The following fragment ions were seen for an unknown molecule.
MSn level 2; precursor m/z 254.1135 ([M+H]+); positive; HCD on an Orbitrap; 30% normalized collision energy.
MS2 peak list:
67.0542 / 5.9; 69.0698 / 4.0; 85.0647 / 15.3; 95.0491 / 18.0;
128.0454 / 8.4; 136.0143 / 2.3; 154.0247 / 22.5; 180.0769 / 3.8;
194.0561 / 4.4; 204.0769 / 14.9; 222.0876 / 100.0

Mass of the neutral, [M+H]+ basis: 254.1135 - 1.0073 = 253.1062 Da
We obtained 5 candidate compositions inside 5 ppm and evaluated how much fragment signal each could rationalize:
C11H15N3O4 -0.1 ppm, 93%
C9H17F2N3OS +0.7 ppm, 85%
C6H16ClN7O2 +3.3 ppm, 78%
C8H16FN3O5 -4.6 ppm, 63%
A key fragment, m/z 128.0454, matches C4H6N3O2+ derived from C11H15N3O4 and has no counterpart in C9H17F2N3OS.
Best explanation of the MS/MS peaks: C11H15N3O4 (-0.1 ppm, RDBE 6).
Which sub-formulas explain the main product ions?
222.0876 C10H12N3O3+, loss of methanol (CH4O)
204.0769 C10H10N3O2+, loss of CH6O2
154.0247 C5H4N3O3+, loss of C6H12O
128.0454 C4H6N3O2+, loss of C7H10O2
95.0491 C6H7O+, loss of C5H9N3O3
85.0647 C5H9O+, loss of C6H7N3O3
67.0542 C5H7+, loss of C6H9N3O4
Spectrum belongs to 5-[2-(1-methoxycyclobutyl)acetamido]-1H-pyrazole-3-carboxylic acid (C11H15N3O4); structure given as COC1(CC(=O)Nc2cc(C(=O)O)[nH]n2)CCC1.
